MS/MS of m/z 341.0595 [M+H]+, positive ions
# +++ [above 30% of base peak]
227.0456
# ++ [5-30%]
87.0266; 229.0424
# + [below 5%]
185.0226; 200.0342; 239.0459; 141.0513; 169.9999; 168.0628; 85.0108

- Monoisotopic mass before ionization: 340.0516
- Formulas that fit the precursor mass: C15H14F2N2OS2 (+1.9 ppm), C11H15Cl2F5N2 (-3.0 ppm), C10H13FN2O10 (-9.4 ppm); 118 CHNOPSFCl formulas within 10 ppm
- Determine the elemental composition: C15H14F2N2OS2
- Major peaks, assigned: 229.0424 C12H9N2OS+; 227.0456 C10H9F2N2S+; 87.0266 C4H7S+
- 2D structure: Cc1cc(-c2csc(NC(=O)C3CCSC3)n2)c(F)cc1F
- Instrument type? Bruker timsTOF Pro 2
- CE: 40 eV
- Collision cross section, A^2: 176.5
